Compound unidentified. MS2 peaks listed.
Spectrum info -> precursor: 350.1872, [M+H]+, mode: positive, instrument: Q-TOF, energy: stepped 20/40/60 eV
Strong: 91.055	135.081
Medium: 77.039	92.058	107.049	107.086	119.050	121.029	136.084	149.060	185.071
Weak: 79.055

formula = C21H23N3O2
smiles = CCOc1ccccc1CN(C)C(=O)c1ccc(Cn2cccn2)cc1
